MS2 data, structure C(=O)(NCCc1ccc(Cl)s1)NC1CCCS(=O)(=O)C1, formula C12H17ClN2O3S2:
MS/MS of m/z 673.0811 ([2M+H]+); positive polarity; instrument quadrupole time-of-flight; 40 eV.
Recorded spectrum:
M/Z	Abund	ion
150.0585	100	C5H12NO2S+
175.0295	15
165.0472	15
187.9933	8	C7H7ClNOS+
144.9874	3	C6H6ClS+
